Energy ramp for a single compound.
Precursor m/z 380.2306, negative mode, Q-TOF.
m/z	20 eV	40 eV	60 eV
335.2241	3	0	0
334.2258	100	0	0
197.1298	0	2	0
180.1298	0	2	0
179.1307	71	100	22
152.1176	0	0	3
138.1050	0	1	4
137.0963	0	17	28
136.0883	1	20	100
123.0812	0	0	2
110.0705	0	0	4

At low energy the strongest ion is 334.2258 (C17H28N5O2-), but at high energy 136.0883 (C7H10N3-) outgrows it.
Q: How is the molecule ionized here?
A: [M+HCOO]-
Q: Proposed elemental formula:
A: C17H29N5O2
Q: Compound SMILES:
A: CC1CC(CNC(=O)N2CCn3c(C(C)C)nnc3C2C)CCO1
